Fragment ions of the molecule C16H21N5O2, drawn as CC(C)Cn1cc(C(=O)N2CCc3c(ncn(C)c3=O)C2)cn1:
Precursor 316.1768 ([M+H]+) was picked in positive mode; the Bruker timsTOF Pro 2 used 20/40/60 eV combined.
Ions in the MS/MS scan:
{"ions": {"65.039": 2, "80.050": 3, "92.050": 8, "95.024": 96, "108.045": 3, "119.061": 4, "137.071": 4, "145.040": 12, "147.056": 4, "149.071": 10, "149.108": 3, "151.087": 46, "164.082": 2, "166.098": 7, "192.077": 12, "260.115": 8, "316.177": 100}}
